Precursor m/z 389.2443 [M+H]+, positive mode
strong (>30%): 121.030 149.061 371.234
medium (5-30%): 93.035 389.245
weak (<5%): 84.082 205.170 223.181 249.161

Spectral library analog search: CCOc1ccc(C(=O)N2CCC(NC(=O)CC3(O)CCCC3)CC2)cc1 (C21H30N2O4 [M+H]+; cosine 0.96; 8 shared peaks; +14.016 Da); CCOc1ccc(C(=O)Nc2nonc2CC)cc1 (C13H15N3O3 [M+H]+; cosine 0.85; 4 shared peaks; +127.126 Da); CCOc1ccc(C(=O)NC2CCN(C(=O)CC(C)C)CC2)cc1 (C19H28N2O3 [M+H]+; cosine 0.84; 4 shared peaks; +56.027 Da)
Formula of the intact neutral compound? C22H32N2O4
Chemical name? N-[1-(4-ethoxybenzoyl)piperidin-4-yl]-2-(1-hydroxycyclohexyl)acetamide
Translate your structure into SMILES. CCOc1ccc(C(=O)N2CCC(NC(=O)CC3(O)CCCCC3)CC2)cc1
Instrument: Bruker timsTOF Pro 2
Which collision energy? stepped 20/40/60 eV
CCS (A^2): 201.5
